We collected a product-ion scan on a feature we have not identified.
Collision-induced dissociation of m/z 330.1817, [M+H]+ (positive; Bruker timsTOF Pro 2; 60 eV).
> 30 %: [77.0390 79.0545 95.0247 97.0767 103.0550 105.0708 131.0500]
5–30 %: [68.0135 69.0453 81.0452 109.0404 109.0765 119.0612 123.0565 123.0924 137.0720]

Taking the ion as [M+H]+, the neutral mass is 330.1817 - 1.0073 = 329.1744 Da.
Mass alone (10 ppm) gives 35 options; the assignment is C18H23N3O3, error +1.5 ppm, RDBE 9.
Assigned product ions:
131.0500 C9H7O+, loss of C9H17N3O2
105.0708 C8H9+, loss of C10H15N3O3
103.0550 C8H7+, loss of C10H17N3O3
79.0545 C6H7+, loss of C12H17N3O3
77.0390 C6H5+, loss of C12H19N3O3; phenyl
Product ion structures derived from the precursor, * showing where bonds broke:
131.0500 *CCc1ccc(C(*)=O)cc1
105.0708 *CCc1ccc(*)cc1
103.0550 *CCc1ccc(*)cc1
79.0545 *c1ccc(*)cc1
Candidate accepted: CCn1cc(C(=O)NCCc2ccc(C(=O)O)cc2)c(C(C)C)n1, C18H23N3O3.
